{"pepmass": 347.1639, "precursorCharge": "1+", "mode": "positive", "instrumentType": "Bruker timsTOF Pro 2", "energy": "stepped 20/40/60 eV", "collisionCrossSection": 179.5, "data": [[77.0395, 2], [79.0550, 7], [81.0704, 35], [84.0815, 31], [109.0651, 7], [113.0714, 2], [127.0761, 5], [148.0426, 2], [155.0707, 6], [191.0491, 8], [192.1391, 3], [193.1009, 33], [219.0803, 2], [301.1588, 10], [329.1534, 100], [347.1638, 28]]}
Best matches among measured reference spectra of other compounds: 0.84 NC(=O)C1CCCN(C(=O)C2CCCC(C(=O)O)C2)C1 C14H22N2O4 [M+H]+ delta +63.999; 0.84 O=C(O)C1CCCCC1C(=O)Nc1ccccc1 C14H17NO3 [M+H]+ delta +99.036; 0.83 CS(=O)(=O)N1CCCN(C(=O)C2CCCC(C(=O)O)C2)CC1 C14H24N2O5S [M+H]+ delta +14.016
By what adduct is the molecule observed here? [M+H]+
Which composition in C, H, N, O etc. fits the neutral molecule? C15H26N2O5S
Major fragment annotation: 329.1534 C15H25N2O4S+; 301.1588 C14H25N2O3S+; 155.0707 C8H11O3+; 127.0761 C7H11O2+; 109.0651 C7H9O+; 84.0815 C5H10N+; 81.0704 C6H9+; 79.0550 C6H7+
Indicative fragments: 84.0815 = tetrahydropyridinium (piperidine type)
Which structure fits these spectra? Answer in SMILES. CN(C1CCN(C(=O)C2CCCC(C(=O)O)C2)CC1)S(C)(=O)=O
